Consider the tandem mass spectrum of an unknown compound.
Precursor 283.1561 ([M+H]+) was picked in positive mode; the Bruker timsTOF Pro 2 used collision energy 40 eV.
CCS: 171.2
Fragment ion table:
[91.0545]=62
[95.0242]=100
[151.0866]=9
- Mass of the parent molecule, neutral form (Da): 282.1481
- Annotated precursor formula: C16H19N4O+
- List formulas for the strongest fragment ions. 91.0545 C7H7+
- Fragment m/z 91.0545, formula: C7H7+
- Identify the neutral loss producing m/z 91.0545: C9H12N4O
- Do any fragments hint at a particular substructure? 91.0545 = benzyl/tropylium
- What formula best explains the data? C16H18N4O
- How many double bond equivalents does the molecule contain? 10
- Functional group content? benzene ring; pyrazole
- Proposed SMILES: CC(C)Cn1cc(-c2nc(Cc3ccccc3)no2)cn1
